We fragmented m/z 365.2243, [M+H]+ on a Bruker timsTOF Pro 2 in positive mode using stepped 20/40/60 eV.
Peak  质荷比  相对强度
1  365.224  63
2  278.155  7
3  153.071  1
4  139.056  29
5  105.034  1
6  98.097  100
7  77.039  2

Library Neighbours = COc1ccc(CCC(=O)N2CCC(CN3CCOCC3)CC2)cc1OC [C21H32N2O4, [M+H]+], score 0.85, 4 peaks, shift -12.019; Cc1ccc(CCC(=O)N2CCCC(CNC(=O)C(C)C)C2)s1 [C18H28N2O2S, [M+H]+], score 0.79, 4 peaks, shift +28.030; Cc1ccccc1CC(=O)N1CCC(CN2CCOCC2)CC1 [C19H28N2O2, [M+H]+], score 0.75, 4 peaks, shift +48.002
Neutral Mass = 364.2162
Formula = C20H29FN2O3
Smiles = COc1ccc(CCC(=O)N2CCC(CN3CCOCC3)CC2)cc1F
